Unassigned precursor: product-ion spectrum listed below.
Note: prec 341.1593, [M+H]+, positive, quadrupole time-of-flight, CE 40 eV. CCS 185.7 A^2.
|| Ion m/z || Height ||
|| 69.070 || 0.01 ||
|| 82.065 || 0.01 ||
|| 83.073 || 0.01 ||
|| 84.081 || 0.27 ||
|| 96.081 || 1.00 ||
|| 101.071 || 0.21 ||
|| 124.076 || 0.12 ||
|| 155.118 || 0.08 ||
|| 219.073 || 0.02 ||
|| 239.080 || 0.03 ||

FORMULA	C16H19F3N4O
SMILES	CNC(=O)CN1CCC(Nc2cc(C#N)ccc2C(F)(F)F)CC1
